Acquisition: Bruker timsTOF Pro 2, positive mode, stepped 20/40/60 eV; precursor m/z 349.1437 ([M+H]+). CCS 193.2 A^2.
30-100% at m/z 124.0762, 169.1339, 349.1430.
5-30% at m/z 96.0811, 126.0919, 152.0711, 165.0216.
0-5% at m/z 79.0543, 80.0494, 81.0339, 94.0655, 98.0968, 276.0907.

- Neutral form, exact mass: 348.1353
- Peak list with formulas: 169.1339 C9H17N2O+, 152.0711 C8H10NO2+, 126.0919 C7H12NO+, 124.0762 C7H10NO+, 96.0811 C6H10N+
- Annotation, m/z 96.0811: C6H10N+
- Neutral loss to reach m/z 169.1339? C8H5ClN2O
- Chemical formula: C17H21ClN4O2
- Note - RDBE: 9
- Molecular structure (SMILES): CN(C)C(=O)C1CCCN(CC(=O)Nc2ccc(C#N)c(Cl)c2)C1
